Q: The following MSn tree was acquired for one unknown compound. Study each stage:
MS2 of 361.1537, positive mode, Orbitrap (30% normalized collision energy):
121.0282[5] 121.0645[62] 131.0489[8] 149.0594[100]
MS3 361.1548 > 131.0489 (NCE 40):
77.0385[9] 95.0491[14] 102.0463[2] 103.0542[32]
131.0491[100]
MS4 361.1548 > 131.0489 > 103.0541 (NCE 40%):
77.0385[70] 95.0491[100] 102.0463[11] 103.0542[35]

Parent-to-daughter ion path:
C22H21N2O3+ -(C13H14N2O2)-> C9H7O+ -(CO)-> C8H7+
adduct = [M+H]+
formula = C22H20N2O3
smiles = CCOc1ccccc1C(=O)Nc1cccc(NC(=O)c2ccccc2)c1
